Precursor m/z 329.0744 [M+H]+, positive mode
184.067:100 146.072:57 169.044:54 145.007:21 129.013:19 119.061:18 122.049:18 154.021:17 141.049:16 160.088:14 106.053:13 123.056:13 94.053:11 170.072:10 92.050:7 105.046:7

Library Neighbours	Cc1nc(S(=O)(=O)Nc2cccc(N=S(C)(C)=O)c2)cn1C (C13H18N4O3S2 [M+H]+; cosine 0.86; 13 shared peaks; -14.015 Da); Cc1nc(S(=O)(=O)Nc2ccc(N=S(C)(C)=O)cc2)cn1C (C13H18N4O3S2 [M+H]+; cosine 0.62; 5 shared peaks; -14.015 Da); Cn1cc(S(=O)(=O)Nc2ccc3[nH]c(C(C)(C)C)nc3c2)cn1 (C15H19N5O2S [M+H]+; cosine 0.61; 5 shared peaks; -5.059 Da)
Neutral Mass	328.0664
Candidate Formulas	C10H10F2N8OS (+1.5 ppm), C12H16N4O3S2 (+2.3 ppm), C10H15F6O3P (+2.5 ppm), C11H12F4N2O5 (-3.4 ppm), C20H9FN2O2 (+7.1 ppm); 93 CHNOPSFCl formulas within 10 ppm
Formula	C12H16N4O3S2
Fragments	184.067 C8H12N2OS+, 169.044 C7H9N2OS+, 145.007 C4H5N2O2S+, 141.049 C6H9N2S+, 129.013 C4H5N2OS+, 92.050 C6H6N+
Smiles	Cc1ncc(S(=O)(=O)Nc2cccc(N=S(C)(C)=O)c2)[nH]1
Instrument	Bruker timsTOF Pro 2
Collision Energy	40 eV
Ccs	169.0
